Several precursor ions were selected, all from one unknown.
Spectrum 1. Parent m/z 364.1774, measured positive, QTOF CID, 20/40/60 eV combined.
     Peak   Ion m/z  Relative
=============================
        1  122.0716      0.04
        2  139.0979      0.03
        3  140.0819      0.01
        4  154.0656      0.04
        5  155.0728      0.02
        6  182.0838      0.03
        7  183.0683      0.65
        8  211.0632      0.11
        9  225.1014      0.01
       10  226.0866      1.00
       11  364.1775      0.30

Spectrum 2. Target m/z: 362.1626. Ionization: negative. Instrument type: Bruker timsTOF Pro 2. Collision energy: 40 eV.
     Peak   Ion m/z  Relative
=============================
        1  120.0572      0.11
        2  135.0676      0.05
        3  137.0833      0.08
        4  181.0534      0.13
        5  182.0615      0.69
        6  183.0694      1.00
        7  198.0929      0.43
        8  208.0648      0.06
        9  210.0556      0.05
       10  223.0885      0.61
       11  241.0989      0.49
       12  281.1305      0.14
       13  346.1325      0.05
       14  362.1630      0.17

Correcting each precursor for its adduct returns 363.1701 from 364.1774 as [M+H]+, 363.1699 from 362.1626 as [M-H]-.
Question: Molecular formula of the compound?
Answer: C20H21N5O2
Question: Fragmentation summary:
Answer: from the [M-H]- precursor, 241.0989 C14H13N2O2-; 223.0885 C14H11N2O-; 198.0929 C13H12NO-; 183.0694 C10H7N4-; 182.0615 C12H8NO-
Question: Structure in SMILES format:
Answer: COc1cccc(Nc2ccccc2C(=O)NC2CCc3ncnn3C2)c1
